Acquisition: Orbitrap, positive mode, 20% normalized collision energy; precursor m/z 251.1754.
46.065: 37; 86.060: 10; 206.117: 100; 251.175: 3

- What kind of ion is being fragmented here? [M+H]+
- Candidate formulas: C14H22N2O2 (0.0 ppm), C7H22N8S (-2.8 ppm), C9H23ClN6 (+3.4 ppm), C11H23FN2O3 (-4.6 ppm)
- Elemental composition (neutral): C14H22N2O2
- What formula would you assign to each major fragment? 206.117 C12H16NO2+, 86.060 C4H8NO+, 46.065 C2H8N+
- Which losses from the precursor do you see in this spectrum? C2H7N (dimethylamine or ethylamine) to 206.117
- Groups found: tertiary amine, carbamate, benzene ring
- Structural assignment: CCN(C)C(=O)Oc1cccc(C(C)N(C)C)c1
- Give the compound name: rivastigmine
